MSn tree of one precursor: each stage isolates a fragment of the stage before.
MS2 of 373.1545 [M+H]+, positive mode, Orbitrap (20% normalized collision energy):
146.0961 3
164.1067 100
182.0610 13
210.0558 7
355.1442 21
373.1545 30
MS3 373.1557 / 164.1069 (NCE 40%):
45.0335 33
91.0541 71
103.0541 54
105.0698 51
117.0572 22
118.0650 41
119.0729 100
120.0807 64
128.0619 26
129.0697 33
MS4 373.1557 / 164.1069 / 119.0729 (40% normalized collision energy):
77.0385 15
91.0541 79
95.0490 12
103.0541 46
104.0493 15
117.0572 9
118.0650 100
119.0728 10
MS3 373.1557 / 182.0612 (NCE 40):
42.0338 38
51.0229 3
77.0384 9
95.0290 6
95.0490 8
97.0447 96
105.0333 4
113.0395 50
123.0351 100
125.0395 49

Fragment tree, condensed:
C20H22FN2O4+, minus C10H8FNO3 gives C10H14NO+, minus C2H5O gives C8H9N+
C20H22FN2O4+, minus C11H13NO2 gives C9H9FNO2+
Which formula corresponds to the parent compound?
C20H21FN2O4
Proposed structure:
O=C(COc1ccc(F)cc1)NCC(=O)N1CCOC(c2ccccc2)C1
